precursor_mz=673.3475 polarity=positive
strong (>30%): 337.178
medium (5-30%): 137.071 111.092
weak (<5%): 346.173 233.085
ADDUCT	[2M+H]+
FORMULA	C18H20N6O
FRAGMENTS	337.178 C18H21N6O+, 137.071 C7H9N2O+, 111.092 C6H11N2+
SMILES	Cc1nn(C)c(C)c1C(=O)Nc1cccc(-c2nc(C3CC3)n[nH]2)c1
NAME	N-[3-(3-cyclopropyl-1H-1,2,4-triazol-5-yl)phenyl]-1,3,5-trimethyl-1H-pyrazole-4-carboxamide
INSTRUMENT	Bruker timsTOF Pro 2
COLLISION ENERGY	20/40/60 eV combined
CCS	266.0
